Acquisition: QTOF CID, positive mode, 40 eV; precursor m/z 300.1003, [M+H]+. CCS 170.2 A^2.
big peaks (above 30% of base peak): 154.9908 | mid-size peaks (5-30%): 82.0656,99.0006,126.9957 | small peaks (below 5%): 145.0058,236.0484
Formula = C14H18ClNO4
Smiles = CCOC1CC(O)(CNC(=O)c2ccc(Cl)c(O)c2)C1
Name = 4-chloro-N-[(3-ethoxy-1-hydroxycyclobutyl)methyl]-3-hydroxybenzamide
